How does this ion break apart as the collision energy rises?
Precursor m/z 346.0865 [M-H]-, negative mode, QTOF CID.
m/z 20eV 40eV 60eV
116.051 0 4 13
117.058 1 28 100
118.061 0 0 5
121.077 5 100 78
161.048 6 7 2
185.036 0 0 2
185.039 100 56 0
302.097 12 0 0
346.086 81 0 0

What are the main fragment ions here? 302.097 C15H16N3O2S-; 121.077 C7H9N2-; 116.051 C8H6N-. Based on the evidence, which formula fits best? C16H17N3O4S. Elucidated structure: C1CC1c1cc(S(=O)(=O)N2CCc3ccc(C(=O)O)cc32)n(C)n1.
